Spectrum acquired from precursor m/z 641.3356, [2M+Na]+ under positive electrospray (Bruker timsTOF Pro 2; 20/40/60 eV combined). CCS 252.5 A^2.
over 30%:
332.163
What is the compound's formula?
C20H23NO2
Assign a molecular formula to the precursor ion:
C40H46N2NaO4+
